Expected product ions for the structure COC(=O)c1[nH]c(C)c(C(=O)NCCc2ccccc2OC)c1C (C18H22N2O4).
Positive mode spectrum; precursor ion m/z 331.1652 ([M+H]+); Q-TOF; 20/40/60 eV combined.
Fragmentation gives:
#peak_mz,height,ion
299.1402,0.03,C17H19N2O3+
180.0668,0.70,C9H10NO3+
166.0505,0.03,C8H8NO3+
148.0399,1.00,C8H6NO2+
135.0809,0.05,C9H11O+
105.0704,0.04,C8H9+
92.0502,0.02,C6H6N+
79.0186,0.05,
Ion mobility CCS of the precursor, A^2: 180.4
